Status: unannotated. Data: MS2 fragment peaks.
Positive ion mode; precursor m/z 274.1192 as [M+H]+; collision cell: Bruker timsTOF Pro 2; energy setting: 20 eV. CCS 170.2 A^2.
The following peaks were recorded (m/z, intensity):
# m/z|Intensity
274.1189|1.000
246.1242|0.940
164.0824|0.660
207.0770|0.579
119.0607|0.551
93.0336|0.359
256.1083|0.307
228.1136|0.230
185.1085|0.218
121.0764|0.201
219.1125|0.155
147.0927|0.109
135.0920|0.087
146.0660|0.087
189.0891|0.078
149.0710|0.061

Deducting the [M+H]+ adduct from the precursor gives 274.1192 - 1.0073 = 273.1119 Da.
Tolerance 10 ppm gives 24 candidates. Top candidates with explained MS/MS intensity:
C11H16FN3O4 -2.1 ppm, 86%
C14H15N3O3 +2.1 ppm, 98%
C9H16ClN7O +5.3 ppm, 87%
C8H16N7O2P +5.9 ppm, 96%
Tie-break: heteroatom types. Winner C14H15N3O3 (+2.1 ppm, RDBE 9); runner-up C8H16N7O2P needs more element kinds.
How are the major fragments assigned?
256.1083 C14H14N3O2+, loss of water (H2O)
246.1242 C13H16N3O2+, loss of carbon monoxide (CO)
228.1136 C13H14N3O+, loss of formic acid (or H2O + CO) (CH2O2)
164.0824 C8H10N3O+, loss of C6H6O2
121.0764 C7H9N2+, loss of C7H7NO3
119.0607 C7H7N2+, loss of C7H9NO3
93.0336 C6H5O+, loss of C8H11N3O2
It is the C14H15N3O3 compound drawn as O=C(NC1CC2(C(=O)O)CC12)c1ccnc(C2CC2)n1.
